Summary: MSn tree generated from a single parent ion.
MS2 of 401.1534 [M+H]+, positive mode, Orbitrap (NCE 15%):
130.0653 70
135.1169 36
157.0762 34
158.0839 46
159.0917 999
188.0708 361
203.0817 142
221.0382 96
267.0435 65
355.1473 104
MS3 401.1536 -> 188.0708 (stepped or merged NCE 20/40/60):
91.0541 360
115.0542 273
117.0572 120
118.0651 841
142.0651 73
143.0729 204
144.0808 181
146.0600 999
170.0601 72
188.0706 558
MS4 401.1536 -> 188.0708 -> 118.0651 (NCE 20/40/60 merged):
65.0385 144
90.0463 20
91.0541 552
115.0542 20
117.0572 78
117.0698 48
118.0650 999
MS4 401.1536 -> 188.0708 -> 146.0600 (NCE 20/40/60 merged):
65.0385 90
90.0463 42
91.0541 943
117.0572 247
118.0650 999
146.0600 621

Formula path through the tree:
C21H25N2O4S+ -(C10H15NO2S)-> C11H10NO2+ -(C3H2O2)-> C8H8N+
C21H25N2O4S+ -(C10H15NO2S)-> C11H10NO2+ -(C2H2O)-> C9H8NO+
Question: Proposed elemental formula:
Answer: C21H24N2O4S
Question: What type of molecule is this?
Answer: Benzene and substituted derivatives / Benzenesulfonamides
Question: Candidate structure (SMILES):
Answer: Cc1cc(C)c(C)c(S(=O)(=O)NC(Cc2c[nH]c3ccccc23)C(=O)O)c1C
